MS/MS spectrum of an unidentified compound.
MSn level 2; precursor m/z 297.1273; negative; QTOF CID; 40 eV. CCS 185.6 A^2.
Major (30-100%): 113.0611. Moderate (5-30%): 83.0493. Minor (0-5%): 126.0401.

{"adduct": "[M-H]-", "formula": "C14H22N2O3S", "smiles": "CC(C)c1ncc(C(=O)NCC2(CO)CCOCC2)s1"}
